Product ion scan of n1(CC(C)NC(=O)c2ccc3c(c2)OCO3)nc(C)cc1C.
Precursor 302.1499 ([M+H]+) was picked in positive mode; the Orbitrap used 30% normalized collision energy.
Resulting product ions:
137.107|5 / 149.023|20 / 206.081|100 / 302.150|5
